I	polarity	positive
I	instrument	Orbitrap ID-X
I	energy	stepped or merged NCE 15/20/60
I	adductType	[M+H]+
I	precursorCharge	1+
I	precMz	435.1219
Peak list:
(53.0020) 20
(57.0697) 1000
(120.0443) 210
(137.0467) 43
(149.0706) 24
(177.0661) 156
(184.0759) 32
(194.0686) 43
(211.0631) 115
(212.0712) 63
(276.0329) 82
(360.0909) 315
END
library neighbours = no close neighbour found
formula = C20H22N2O7S
fragments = 360.0909 C18H18NO5S+, 276.0329 C13H10NO4S+, 177.0661 C9H9N2O2+, 120.0443 C7H6NO+, 57.0697 C4H9+
diagnostic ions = 57.0697 = butyl cation
class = Benzene and substituted derivatives / Benzoic acids and derivatives
name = Sivelestat
smiles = CC(C)(C)C(=O)Oc1ccc(S(=O)(=O)Nc2ccccc2C(=O)NCC(=O)O)cc1
